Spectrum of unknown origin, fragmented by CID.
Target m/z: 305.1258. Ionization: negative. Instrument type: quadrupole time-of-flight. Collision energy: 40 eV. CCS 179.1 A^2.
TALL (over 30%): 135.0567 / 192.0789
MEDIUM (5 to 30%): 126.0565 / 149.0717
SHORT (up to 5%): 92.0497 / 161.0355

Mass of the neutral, [M-H]- basis: 305.1258 + 1.0073 = 306.1331 Da
Elemental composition C14H18N4O4 (+0.9 ppm, RDBE 8), picked from 28 formulas within 10 ppm.
Subformula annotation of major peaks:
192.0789 C9H10N3O2-, loss of C5H7NO2
161.0355 C8H5N2O2-, loss of C6H12N2O2
149.0717 C8H9N2O-, loss of C6H8N2O3
135.0567 C7H7N2O-, loss of C7H10N2O3
126.0565 C6H8NO2-, loss of C8H9N3O2
Q: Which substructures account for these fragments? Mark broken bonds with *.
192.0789 *NCC(=O)Nc1cccc(C(=O)N*)c1
161.0355 *c1cccc(C(=O)NC(N)=O)c1
149.0717 *NCC(=O)Nc1cccc(*)c1
135.0567 *NC(=O)c1cccc(N*)c1
Result: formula C14H18N4O4, SMILES CCCC(=O)NCC(=O)Nc1cccc(C(=O)NC(N)=O)c1
